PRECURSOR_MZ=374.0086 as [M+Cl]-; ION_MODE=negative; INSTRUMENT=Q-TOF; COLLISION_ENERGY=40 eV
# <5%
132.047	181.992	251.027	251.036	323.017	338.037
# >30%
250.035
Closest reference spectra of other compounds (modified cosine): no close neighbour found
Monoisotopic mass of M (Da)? 339.0399
Formulas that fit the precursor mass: C12H10ClF4N3O2 (-1.7 ppm), C15H14FNO3S2 (-2.1 ppm), C12H18ClNO4S2 (+7.7 ppm), C10H14FN3O5S2 (+9.8 ppm); 101 CHNOPSFCl formulas within 10 ppm
Based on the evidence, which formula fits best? C15H14FNO3S2
Give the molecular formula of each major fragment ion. 250.035 C12H9FNO2S-
Hydrogen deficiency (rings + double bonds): 9
Functional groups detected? amide; sulfone; thioether; benzene ring; aryl fluoride
Elucidated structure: CSCC(=O)Nc1ccc(S(=O)(=O)c2ccc(F)cc2)cc1
